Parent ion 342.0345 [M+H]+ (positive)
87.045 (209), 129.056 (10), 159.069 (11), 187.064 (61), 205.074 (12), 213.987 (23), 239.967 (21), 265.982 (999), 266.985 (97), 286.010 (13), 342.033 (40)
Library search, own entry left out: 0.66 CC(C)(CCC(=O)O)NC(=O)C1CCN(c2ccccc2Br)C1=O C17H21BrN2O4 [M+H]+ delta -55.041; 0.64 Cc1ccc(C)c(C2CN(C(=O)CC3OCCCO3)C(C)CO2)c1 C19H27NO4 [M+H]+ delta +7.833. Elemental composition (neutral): C14H16BrNO4. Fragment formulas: 265.982 C11H9BrNO2+; 187.064 C11H9NO2+; 87.045 C4H7O2+. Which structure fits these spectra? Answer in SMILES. O=C(CC1OCCCO1)N1CCOc2ccc(Br)cc21. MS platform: Bruker timsTOF Pro 2. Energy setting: 20 eV. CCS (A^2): 166.5.
